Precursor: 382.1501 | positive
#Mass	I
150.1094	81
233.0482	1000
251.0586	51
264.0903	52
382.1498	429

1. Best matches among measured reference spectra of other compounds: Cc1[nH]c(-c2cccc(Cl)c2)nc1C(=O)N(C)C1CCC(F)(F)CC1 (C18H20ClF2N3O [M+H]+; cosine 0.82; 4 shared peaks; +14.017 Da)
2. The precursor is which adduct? [M+H]+
3. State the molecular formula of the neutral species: C19H22ClF2N3O
4. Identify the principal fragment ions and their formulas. 264.0903 C13H15ClN3O+; 233.0482 C12H10ClN2O+; 150.1094 C7H14F2N+
5. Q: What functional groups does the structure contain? amide; benzene ring; imidazole; aryl chloride
6. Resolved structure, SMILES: CCc1[nH]c(-c2ccc(Cl)cc2)nc1C(=O)N(C)C1CCC(F)(F)CC1
7. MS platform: Bruker timsTOF Pro 2
8. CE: 20 eV
9. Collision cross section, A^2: 199.3
